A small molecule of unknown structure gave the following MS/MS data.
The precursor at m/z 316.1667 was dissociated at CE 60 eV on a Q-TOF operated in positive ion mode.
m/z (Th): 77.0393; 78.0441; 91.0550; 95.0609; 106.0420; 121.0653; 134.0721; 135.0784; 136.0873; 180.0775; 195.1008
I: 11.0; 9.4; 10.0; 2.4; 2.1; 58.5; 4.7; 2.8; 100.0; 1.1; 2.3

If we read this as [M+H]+, the neutral should be 316.1667 - 1.0073 = 315.1594 Da.
There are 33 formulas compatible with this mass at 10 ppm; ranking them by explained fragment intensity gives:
C14H22FN3O4 0.0 ppm, 100%
C17H21N3O3 +3.6 ppm, 100%
C11H22N7O2P +6.9 ppm, 100%
Tie-break: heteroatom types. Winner C17H21N3O3 (+3.6 ppm, RDBE 9); runner-up C14H22FN3O4 needs more element kinds.
Annotated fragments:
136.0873 C7H10N3+, loss of C10H12O3
134.0721 C7H8N3+, loss of C10H14O3
121.0653 C8H9O+, loss of C9H13N3O2; methoxybenzyl
91.0550 C7H7+, loss of C10H15N3O3; benzyl/tropylium
77.0393 C6H5+, loss of C11H17N3O3; phenyl
Pieces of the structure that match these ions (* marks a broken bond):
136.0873 *Cc1nnc2n1CC(*)CC2
134.0721 *Cc1nnc2n1CC(*)CC2
121.0653 *Cc1ccc(OC)cc1
91.0550 *Cc1ccc(*)cc1
Our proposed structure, COC(=O)C1CCc2nnc(CCc3ccc(OC)cc3)n2C1, matches the formula C17H21N3O3.
